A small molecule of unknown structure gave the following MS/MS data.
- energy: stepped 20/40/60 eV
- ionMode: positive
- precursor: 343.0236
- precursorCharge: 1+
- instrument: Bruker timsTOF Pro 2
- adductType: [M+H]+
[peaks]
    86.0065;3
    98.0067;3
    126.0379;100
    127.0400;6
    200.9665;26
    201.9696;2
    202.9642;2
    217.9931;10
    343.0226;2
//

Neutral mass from [M+H]+: 343.0236 - 1.0073 = 342.0163 Da.
Allowing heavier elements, C12H15BrN4OS fits at +3.9 ppm (RDBE 7).
Product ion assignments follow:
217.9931 C6H9BrN3O+, loss of C6H7NS
200.9665 C6H6BrN2O+, loss of C6H10N2S
126.0379 C6H8NS+, loss of C6H8BrN3O
86.0065 C3H4NS+, loss of C9H12BrN3O
Structure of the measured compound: 4-bromo-3-ethyl-N-[2-(1,3-thiazol-2-yl)propan-2-yl]-1H-pyrazole-5-carboxamide, C12H15BrN4OS, N(C(=O)c1[nH]nc(CC)c1Br)C(C)(C)c1nccs1.
